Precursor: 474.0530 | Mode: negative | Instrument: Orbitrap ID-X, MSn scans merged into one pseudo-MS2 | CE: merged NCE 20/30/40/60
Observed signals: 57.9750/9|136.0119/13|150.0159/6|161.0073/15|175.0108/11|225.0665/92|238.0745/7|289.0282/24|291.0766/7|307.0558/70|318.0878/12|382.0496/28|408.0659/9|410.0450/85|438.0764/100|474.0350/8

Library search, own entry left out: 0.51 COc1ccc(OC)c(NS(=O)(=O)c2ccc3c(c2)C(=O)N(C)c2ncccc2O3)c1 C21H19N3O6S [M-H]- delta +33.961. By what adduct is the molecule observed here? [M+Cl]-. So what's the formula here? C21H17N3O6S. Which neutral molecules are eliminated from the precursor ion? ClH (hydrogen chloride) to 438.0764. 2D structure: CN1C(=O)c2cc(S(=O)(=O)Nc3ccc4c(c3)OCCO4)ccc2Oc2cccnc21.
